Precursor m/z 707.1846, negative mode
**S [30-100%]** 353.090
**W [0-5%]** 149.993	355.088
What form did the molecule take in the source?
[2M-H]-
Monoisotopic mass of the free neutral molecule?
354.0962
Deduce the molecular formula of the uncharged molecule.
C15H16F2N4O2S
Rings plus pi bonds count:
9
Instrument:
Bruker timsTOF Pro 2
Which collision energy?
20 eV
CCS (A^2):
260.5
